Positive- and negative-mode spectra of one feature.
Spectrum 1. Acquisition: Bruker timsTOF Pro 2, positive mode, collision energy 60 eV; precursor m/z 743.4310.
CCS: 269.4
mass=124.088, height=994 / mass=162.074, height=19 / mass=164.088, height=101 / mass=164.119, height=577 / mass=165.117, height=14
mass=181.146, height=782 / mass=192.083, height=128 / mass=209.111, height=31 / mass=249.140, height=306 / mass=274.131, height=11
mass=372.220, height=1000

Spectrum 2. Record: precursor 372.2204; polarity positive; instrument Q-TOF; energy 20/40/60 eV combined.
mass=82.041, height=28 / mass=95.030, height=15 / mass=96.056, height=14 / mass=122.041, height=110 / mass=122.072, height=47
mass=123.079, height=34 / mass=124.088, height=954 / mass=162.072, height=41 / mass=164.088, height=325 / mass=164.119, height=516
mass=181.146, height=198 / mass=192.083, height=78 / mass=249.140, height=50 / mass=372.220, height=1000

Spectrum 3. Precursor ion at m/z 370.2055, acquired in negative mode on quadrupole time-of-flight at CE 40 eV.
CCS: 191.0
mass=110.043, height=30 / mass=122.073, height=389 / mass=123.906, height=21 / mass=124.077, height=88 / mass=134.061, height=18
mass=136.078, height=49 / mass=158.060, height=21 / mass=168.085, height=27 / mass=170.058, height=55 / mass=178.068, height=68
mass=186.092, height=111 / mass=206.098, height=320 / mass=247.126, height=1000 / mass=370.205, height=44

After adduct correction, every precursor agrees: 371.2119 from 743.4310 as [2M+H]+, 371.2131 from 372.2204 as [M+H]+, 371.2128 from 370.2055 as [M-H]-.
Question: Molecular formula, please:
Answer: C20H26FN5O
Question: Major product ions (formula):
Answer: from the [M-H]- precursor, 247.126 C14H16FN2O-, 178.068 C10H9FNO-, 136.078 C8H10NO-, 124.077 C7H10NO-, 122.073 C6H8N3-
Question: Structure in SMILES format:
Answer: C1CCCn2c1nnc2C(C)(C)NC(=O)C1CCN(c2ccccc2F)C1
